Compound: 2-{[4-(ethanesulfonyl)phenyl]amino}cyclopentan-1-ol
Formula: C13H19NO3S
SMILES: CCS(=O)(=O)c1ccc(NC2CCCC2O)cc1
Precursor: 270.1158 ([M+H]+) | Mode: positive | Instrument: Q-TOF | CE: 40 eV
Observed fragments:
intense, 30-100%:
93.0575 [C6H7N+], 140.0169 [C6H6NOS+], 159.1048 [C11H13N+]
moderate, 5-30%:
67.0544 [C5H7+], 108.0447, 117.0577 [C8H7N+], 118.0653 [C8H8N+], 130.0655 [C9H8N+], 134.0610 [C8H8NO+], 144.0808 [C10H10N+], 158.0276 [C6H8NO2S+], 158.0970 [C11H12N+], 186.0592 [C8H12NO2S+], 224.0747 [C11H14NO2S+]
faint, 0-5%:
132.0799 [C9H10N+], 252.1063 [C13H18NO2S+]
CCS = 168.9
